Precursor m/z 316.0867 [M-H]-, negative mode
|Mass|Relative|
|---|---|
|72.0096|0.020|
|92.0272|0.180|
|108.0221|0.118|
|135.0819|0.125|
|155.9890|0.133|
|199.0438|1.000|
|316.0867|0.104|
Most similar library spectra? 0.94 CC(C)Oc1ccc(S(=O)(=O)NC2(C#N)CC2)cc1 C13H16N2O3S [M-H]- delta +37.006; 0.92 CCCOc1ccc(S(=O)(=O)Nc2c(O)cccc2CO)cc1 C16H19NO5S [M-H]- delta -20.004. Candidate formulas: C8H18Cl2FN7O (+1.8 ppm), C13H19NO6S (+2.1 ppm), C9H21ClFN5S2 (+9.1 ppm); 55 CHNOPSFCl formulas within 10 ppm. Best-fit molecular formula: C13H19NO6S. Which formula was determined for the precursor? C13H18NO6S-. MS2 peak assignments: 199.0438 C9H11O3S-, 155.9890 C6H4O3S-, 92.0272 C6H4O-. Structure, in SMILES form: CC(C)Oc1ccc(S(=O)(=O)NC(C(=O)O)C(C)O)cc1. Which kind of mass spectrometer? Bruker timsTOF Pro 2. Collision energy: 20/40/60 eV combined. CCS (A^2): 172.6.
